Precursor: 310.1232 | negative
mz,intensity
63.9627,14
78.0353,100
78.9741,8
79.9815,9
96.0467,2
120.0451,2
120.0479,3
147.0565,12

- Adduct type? [M-H]-
- Candidate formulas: C14H21N3O3S (+0.4 ppm), C12H15F2N7O (-0.4 ppm), C11H20ClF2N5O (-6.3 ppm), C13H24Cl2FN3 (-8.5 ppm); 34 CHNOPSFCl formulas within 10 ppm
- Empirical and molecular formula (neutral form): C14H21N3O3S
- Precursor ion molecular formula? C14H20N3O3S-
- Structure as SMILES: CCCS(=O)(=O)N1CCC(NC(=O)c2ccncc2)CC1
- Which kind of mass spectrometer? Bruker timsTOF Pro 2
- Collision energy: 60 eV
- Collision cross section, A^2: 175.1
